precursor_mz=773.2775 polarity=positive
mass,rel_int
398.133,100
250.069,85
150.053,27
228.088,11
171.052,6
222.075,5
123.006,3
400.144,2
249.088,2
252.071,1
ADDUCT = [2M+Na]+
NEUTRAL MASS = 375.1430
FORMULA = C18H21N3O6
GROUPS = carboxylic acid, amide, methoxy, benzene ring, morpholine
SMILES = COc1ccc(-c2noc(CCC(=O)N3CCOC(CC(=O)O)C3)n2)cc1
INSTRUMENT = Bruker timsTOF Pro 2
COLLISION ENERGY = 60 eV
CCS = 256.9
